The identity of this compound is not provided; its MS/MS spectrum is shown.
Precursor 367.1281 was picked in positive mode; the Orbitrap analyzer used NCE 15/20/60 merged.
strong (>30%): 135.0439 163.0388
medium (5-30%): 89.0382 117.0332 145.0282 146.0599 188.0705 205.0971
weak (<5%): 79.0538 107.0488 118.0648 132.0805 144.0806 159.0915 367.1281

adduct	[M+H]+
neutral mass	366.1216
precursor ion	C20H19N2O5+
fragments	205.0971 C11H13N2O2+, 163.0388 C9H7O3+, 135.0439 C8H7O2+
neutral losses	C9H6O3 (a caffeoyl unit) to 205.0971
diagnostic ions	163.0388 = caffeoyl acylium, 159.0915 = tryptophan immonium
formula	C20H18N2O5
rdbe	13
class	Organic acids and derivatives / Carboxylic acids and derivatives
groups	carboxylic acid; amide; phenol; benzene ring; indole
smiles	O=C(C=Cc1ccc(O)c(O)c1)NC(Cc1c[nH]c2ccccc12)C(=O)O
name	N-Caffeoyltryptophan
